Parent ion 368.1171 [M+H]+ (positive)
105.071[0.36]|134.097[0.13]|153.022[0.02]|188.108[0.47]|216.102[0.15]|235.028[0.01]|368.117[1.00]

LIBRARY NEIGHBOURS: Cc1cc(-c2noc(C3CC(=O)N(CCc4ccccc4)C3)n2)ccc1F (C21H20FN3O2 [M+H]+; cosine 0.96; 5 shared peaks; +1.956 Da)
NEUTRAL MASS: 367.1088
CANDIDATE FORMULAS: C18H14F5N3 (-2.6 ppm), C20H18ClN3O2 (+2.9 ppm), C13H20F3N5S2 (-3.8 ppm), C13H21NO11 (-4.5 ppm), C13H22F5NOS2 (+9.6 ppm); 107 CHNOPSFCl formulas within 10 ppm
FORMULA: C20H18ClN3O2
GROUPS: lactam; benzene ring; aryl chloride
SMILES: O=C1CC(c2nc(-c3ccccc3Cl)no2)CN1CCc1ccccc1
INSTRUMENT: Bruker timsTOF Pro 2
COLLISION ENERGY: 20 eV
CCS: 182.6
